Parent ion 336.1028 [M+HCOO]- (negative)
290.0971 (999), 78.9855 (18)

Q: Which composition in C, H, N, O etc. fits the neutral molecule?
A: C14H17N3O2S
Q: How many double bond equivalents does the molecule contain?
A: 8
Q: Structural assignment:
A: Cc1ccc2ncnc(NCC3(S(C)(=O)=O)CC3)c2c1
Q: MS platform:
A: Orbitrap ID-X
Q: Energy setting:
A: NCE 20
